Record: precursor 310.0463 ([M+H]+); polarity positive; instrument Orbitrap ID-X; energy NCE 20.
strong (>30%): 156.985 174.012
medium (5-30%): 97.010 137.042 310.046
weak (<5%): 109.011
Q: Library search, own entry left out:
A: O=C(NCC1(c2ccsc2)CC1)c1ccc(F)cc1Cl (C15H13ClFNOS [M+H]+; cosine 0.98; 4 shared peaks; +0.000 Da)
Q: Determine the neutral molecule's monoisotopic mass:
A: 309.0390
Q: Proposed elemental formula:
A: C15H13ClFNOS
Q: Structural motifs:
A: amide, benzene ring, thiophene, aryl fluoride, aryl chloride
Q: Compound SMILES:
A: O=C(NCC1(c2cccs2)CC1)c1c(F)cccc1Cl
